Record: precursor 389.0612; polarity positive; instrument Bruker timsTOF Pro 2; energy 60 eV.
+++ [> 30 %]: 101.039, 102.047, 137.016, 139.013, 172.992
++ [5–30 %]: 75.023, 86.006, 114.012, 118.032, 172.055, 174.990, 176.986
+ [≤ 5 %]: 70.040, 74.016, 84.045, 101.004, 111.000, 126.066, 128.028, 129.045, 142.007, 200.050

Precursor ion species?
[M+H]+
Proposed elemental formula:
C15H18Cl2N4O2S
SMILES:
COCCn1cnnc1SCC(=O)NC(C)c1ccc(Cl)cc1Cl
